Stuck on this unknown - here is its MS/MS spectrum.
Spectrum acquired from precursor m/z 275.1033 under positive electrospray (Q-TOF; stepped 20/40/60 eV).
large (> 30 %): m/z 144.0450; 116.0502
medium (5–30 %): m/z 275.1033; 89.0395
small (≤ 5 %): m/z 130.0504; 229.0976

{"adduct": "[M+H]+", "formula": "C14H14N2O4", "smiles": "c1cc2[nH]ccc2cc1C(=O)N1CCOC(C(=O)O)C1", "name": "4-(1H-indole-5-carbonyl)morpholine-2-carboxylic acid"}
